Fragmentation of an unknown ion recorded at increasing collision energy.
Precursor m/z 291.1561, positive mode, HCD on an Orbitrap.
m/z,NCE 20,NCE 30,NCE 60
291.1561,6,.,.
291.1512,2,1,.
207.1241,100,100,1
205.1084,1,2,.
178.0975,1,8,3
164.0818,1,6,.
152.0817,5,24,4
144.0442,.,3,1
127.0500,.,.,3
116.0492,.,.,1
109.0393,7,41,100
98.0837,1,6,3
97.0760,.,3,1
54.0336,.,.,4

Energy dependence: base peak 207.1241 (C10H15N4O+) at low CE -> 109.0393 (C5H5N2O+) at high CE.
Ion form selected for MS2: [M+H]+. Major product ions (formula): 207.1241 C10H15N4O+; 152.0817 C7H10N3O+; 109.0393 C5H5N2O+. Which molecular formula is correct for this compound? C13H18N6O2. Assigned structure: Cc1nc(CN2CCN(C(=O)c3ccnn3C)CC2)no1.
